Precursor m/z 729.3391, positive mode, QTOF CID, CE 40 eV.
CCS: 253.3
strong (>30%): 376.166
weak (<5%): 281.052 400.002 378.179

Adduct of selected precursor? [2M+Na]+
Assigned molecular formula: C17H24FN3O4
Precursor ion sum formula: C34H48F2N6NaO8+
